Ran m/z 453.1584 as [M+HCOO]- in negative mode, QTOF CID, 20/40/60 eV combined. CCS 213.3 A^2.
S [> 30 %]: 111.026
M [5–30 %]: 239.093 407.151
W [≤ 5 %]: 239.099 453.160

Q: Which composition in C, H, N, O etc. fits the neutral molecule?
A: C22H21FN4O3
Q: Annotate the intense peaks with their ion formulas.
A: 407.151 C22H20FN4O3-; 111.026 C6H4FO-
Q: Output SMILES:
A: Cc1cc(C)cc(-n2ncc3c(=O)n(CC(O)COc4ccc(F)cc4)cnc32)c1
